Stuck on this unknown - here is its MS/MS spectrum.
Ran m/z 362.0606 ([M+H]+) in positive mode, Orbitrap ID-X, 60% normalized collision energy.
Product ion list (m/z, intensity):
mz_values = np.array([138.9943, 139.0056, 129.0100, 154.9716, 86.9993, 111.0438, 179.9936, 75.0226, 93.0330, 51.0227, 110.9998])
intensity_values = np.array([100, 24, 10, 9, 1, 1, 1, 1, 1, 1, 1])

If [M+H]+ is correct, the neutral compound is 362.0606 - 1.0073 = 361.0533 Da.
Formula: C18H16ClNO3S, -1.7 ppm, RDBE 11 (one of 66 candidates at 5 ppm).
Main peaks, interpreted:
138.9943 C7H4ClO+, loss of C11H13NO2S
129.0100 C6H6ClO+, loss of C12H11NO2S
The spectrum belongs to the C18H16ClNO3S compound O=C(Oc1ccccc1C(=S)N1CCOCC1)c1ccc(Cl)cc1.
